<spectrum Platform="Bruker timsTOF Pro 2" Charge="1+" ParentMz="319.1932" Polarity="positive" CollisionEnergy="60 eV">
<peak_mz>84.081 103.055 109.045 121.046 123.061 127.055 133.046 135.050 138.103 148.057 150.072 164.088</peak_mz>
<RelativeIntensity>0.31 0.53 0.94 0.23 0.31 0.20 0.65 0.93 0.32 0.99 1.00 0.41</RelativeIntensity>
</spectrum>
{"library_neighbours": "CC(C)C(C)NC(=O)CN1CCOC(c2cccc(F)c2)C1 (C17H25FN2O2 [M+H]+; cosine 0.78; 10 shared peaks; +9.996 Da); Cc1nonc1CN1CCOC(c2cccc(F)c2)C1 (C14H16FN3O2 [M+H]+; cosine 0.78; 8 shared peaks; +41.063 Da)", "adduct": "[M+H]+", "candidate_formulas": "C17H23FN4O (+1.0 ppm), C17H31FS2 (+2.5 ppm), C20H22N4 (+4.6 ppm), C19H26O4 (+8.8 ppm), C14H27FN4OS (-9.5 ppm); 19 CHNOPSFCl formulas within 10 ppm", "formula": "C17H23FN4O", "smiles": "O1CCN(Cc2n[nH]c(C(C)(C)C)n2)CC1c1cccc(F)c1", "name": "4-[(5-tert-butyl-1H-1,2,4-triazol-3-yl)methyl]-2-(3-fluorophenyl)morpholine"}
